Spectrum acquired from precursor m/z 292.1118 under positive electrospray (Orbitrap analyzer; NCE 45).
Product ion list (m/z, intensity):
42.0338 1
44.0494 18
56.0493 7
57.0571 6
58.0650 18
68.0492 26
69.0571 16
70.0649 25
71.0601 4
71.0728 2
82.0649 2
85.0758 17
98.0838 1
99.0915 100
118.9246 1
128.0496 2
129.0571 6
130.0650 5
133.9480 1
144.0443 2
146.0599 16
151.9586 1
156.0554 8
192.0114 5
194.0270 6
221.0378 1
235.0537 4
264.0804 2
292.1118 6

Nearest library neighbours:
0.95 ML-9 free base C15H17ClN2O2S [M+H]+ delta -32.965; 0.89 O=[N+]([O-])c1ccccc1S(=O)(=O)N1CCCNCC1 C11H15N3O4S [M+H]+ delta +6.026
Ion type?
[M+H]+
Possible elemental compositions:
C9H20F2NO5P (-0.7 ppm), C22H13N (-0.9 ppm), C14H17N3O2S (+1.3 ppm), C9H20F3N3S2 (-1.9 ppm), C12H19FNO4P (+3.3 ppm); 19 CHNOPSFCl formulas within 5 ppm
Neutral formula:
C14H17N3O2S
Moieties:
secondary amine; sulfonamide; benzene ring; pyridine
Q: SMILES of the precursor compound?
O=S(=O)(c1cccc2cnccc12)N1CCCNCC1
Assigned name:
Fasudil
